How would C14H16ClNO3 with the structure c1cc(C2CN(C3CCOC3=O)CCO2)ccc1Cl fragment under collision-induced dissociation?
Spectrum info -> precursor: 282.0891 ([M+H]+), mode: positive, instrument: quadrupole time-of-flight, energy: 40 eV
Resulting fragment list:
<mzs>100.0398 130.0657 131.0735 153.0346 164.0267 166.0424 178.0425 197.0610</mzs>
<intensities>6.5 36.0 40.6 17.8 16.1 100.0 7.1 10.2</intensities>
CCS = 167.7
